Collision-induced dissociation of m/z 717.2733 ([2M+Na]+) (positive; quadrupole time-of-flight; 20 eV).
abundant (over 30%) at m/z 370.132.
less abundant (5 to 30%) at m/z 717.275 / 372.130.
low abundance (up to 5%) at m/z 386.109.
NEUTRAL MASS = 347.1416
FORMULA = C16H21N5O2S
